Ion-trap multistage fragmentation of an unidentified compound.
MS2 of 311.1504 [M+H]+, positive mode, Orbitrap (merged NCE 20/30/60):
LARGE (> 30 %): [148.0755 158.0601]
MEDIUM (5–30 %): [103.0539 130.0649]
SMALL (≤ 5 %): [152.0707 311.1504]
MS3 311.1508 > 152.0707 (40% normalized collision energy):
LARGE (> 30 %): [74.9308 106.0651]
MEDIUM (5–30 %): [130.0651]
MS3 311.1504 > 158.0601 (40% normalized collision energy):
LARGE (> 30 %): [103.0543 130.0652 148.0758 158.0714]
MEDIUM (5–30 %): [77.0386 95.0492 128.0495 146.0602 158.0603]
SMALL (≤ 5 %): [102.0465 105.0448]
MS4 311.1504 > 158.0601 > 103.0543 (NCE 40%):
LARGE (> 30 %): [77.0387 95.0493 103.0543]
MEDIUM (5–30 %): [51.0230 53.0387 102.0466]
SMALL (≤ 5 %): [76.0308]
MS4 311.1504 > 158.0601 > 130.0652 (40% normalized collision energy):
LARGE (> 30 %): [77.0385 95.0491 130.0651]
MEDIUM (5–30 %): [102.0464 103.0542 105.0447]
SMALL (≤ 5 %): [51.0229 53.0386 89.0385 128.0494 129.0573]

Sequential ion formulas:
C17H19N4O2+ -(C7H11N3O)-> C10H8NO+ -(C2HNO)-> C8H7+
C17H19N4O2+ -(C7H11N3O)-> C10H8NO+ -(CO)-> C9H8N+
Which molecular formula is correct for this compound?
C17H18N4O2
Best-matching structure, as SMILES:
Cn1ccc2c(C(=O)N3CCC(c4ncon4)CC3)cccc21
